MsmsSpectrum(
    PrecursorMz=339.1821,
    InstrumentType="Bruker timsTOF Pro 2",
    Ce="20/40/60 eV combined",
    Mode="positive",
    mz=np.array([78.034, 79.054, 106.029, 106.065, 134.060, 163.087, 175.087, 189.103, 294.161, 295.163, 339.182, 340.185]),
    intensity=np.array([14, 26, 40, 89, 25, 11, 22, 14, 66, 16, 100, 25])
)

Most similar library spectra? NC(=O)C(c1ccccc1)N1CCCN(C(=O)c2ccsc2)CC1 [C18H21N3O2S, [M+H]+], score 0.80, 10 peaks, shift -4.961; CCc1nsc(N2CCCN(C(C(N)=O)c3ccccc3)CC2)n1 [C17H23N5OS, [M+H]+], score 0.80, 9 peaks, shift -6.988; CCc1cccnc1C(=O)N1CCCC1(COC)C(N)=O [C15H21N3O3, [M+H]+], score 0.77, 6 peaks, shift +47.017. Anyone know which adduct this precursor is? [M+H]+. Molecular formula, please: C19H22N4O2. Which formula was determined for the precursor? C19H23N4O2+. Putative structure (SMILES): NC(=O)C(c1ccccc1)N1CCCN(C(=O)c2ccncc2)CC1.
